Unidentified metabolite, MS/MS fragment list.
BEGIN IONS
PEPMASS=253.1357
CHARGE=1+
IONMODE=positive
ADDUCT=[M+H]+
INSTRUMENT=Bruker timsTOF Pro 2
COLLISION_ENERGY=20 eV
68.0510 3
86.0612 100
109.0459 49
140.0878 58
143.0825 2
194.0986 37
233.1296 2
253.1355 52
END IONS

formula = C13H17FN2O2
smiles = CN(Cc1ccc(F)cc1)C(=O)C1CC(O)CN1
